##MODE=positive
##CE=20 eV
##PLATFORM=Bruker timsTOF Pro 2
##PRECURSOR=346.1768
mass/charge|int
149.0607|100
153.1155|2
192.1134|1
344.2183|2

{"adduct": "[M+H]+", "formula": "C18H23N3O4", "precursor_ion": "C18H24N3O4+", "smiles": "Cc1noc(C(NCc2ccc3c(c2)OCCO3)C2CCOCC2)n1"}
